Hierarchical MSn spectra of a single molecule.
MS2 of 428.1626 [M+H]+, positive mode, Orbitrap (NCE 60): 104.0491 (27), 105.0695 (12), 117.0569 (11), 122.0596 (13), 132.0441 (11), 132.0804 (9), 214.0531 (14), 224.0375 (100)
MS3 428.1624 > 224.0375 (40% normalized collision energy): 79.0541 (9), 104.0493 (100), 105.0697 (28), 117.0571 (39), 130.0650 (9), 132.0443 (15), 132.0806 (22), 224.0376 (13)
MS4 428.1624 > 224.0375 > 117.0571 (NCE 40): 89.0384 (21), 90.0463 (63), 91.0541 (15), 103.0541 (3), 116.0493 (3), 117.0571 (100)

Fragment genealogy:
C22H26N3O4S+ -(C12H16N2O)-> C10H10NO3S+ -(C2H3O3S)-> C8H7N+
formula	C22H25N3O4S
smiles	CC(=O)c1ccc(N2CCN(C(=O)c3cccc(N4CCCS4(=O)=O)c3)CC2)cc1
